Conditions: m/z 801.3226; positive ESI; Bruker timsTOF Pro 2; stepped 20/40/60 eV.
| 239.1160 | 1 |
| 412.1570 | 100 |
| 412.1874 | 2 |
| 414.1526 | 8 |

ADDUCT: [2M+Na]+
FORMULA: C21H25ClFN3O
GROUPS: amide; benzene ring; pyrazole; aryl fluoride; aryl chloride
SMILES: c1(F)ccc(CN(C)C(=O)C2C3CCC2(c2ccnn2C(C)C)C3)c(Cl)c1
